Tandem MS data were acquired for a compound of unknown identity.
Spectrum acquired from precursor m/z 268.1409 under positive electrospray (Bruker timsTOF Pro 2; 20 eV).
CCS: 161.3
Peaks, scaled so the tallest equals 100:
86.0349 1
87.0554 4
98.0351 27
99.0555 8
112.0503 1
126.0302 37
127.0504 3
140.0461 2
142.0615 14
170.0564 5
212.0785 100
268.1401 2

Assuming [M+H]+, subtracting the adduct gives 268.1409 - 1.0073 = 267.1336 Da for the neutral.
At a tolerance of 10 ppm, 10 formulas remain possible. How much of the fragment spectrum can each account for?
C11H17N5O3 +1.8 ppm, 100%
C9H19F2N5S +2.6 ppm, 84%
C9H14FN9 -7.5 ppm, 70%
C11H17F4N3 -8.4 ppm, 64%
Only C11H17N5O3 explains m/z 98.0351, assigning it to C3H4N3O+; C9H19F2N5S does not.
Note: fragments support C11H17N5O3 best. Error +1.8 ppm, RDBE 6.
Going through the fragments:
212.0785 C7H10N5O3+, loss of butene (C4H8)
99.0555 C4H7N2O+, loss of C7H11N3O2
98.0351 C3H4N3O+, loss of C8H14N2O2
87.0554 C3H7N2O+, loss of C8H11N3O2
Verdict: COCc1noc(Cn2cnn(C(C)(C)C)c2=O)n1 (formula C11H17N5O3).
Isomeric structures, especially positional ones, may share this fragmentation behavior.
